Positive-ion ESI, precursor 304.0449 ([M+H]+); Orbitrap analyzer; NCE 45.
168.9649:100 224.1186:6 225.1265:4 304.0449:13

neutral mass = 303.0371
formula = C14H14BrN3
fragments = 225.1265 C14H15N3+, 224.1186 C14H14N3+, 168.9649 C7H6Br+
rdbe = 9
smiles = Brc1ccc(CNc2cc(C3CC3)ncn2)cc1
name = N-[(4-bromophenyl)methyl]-6-cyclopropylpyrimidin-4-amine
